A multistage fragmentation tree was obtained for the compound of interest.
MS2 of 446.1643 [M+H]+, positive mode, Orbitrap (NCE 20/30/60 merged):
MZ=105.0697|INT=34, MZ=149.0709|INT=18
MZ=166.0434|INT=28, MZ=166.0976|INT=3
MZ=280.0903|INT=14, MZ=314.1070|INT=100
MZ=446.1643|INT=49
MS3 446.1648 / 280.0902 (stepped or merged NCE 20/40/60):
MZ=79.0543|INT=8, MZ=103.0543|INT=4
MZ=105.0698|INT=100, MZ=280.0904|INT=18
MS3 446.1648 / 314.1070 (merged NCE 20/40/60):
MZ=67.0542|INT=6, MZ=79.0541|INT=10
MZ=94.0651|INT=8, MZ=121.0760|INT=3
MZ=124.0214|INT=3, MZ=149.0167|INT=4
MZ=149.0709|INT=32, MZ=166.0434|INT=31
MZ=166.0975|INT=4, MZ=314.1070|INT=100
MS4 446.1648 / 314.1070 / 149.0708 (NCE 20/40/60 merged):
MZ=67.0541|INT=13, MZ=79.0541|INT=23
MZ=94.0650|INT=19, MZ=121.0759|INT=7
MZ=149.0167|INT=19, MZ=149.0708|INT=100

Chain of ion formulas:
C24H24N5O2S+, minus C8H10N2O2 gives C16H14N3S+
C24H24N5O2S+, minus C9H8O gives C15H16N5OS+, minus C7H7N3S gives C8H9N2O+
formula: C24H23N5O2S
smiles: Cc1cccc(CC(=O)Nc2cc(-c3cccs3)nn2-c2nc(=O)c3c([nH]2)CCCC3)c1
